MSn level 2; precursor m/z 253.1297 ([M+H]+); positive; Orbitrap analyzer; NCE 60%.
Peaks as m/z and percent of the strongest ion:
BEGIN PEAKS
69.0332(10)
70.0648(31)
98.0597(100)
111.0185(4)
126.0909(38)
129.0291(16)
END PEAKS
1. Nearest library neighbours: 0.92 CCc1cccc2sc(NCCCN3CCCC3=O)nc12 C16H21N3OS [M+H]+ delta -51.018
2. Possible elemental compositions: C11H16N4O3 (+0.7 ppm), C11H24O2S2 (+2.6 ppm), C6H17ClN8O (+4.1 ppm); 5 CHNOPSFCl formulas within 5 ppm
3. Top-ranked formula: C11H16N4O3
4. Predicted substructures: amide, lactam
5. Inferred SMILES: O=C1CC(C(=O)NCCCN2CCCC2=O)=NN1
